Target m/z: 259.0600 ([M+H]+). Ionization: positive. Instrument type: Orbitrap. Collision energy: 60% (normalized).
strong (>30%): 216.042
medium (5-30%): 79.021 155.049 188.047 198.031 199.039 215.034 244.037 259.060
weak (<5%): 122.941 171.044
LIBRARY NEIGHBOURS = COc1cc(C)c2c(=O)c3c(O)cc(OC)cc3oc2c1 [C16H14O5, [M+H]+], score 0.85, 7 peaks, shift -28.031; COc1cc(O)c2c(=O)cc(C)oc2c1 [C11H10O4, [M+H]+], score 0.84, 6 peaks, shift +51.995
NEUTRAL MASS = 258.0528
FORMULA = C14H10O5
RDBE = 10
CLASS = Organoheterocyclic compounds / Benzopyrans
NAME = Gentisin
SMILES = COc1cc(O)c2c(=O)c3cc(O)ccc3oc2c1
REPORTED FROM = Gentiana lutea, Calophyllum teysmannii, among others
